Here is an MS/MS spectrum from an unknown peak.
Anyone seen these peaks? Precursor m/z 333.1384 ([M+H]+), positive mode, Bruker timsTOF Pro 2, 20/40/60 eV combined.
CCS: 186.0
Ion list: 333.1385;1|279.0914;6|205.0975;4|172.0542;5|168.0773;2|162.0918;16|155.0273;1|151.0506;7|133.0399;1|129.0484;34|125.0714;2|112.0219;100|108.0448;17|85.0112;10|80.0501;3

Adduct [M+H]+ -> M = 333.1384 - 1.0073 = 332.1311 Da
Formula: C16H20N4O2S, +1.3 ppm, RDBE 9 (one of 64 candidates at 10 ppm).
Interpretation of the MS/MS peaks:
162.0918 C10H12NO+, loss of C6H9N3OS
151.0506 C7H7N2O2+, loss of C9H14N2S
129.0484 C5H9N2S+, loss of C11H12N2O2
112.0219 C5H6NS+, loss of C11H15N3O2
108.0448 C6H6NO+, loss of C10H15N3OS
Structural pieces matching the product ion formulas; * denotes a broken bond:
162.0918 *Cc1ccc(OCC2CC2)nc1
151.0506 *Oc1ccc(CNC(*)=O)cn1
129.0484 *NC(C)c1cscn1
112.0219 *C(C)c1cscn1
It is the C16H20N4O2S compound drawn as CC(NC(=O)NCc1ccc(OCC2CC2)nc1)c1cscn1.
